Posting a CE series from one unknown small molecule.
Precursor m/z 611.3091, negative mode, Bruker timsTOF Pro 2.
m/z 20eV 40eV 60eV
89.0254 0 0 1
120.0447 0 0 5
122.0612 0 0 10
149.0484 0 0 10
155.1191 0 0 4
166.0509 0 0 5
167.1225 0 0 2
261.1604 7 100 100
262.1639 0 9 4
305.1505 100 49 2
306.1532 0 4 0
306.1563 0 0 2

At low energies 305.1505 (C16H21N2O4-) dominates the spectrum; 261.1604 (C15H21N2O2-) does so at high energies.
1. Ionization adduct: [2M-H]-
2. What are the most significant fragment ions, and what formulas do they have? 305.1505 C16H21N2O4-; 261.1604 C15H21N2O2-
3. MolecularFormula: C16H22N2O4
4. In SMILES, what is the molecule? CC1(C)CCN(CC(=O)N2CCc3occc3C2C(=O)O)C1
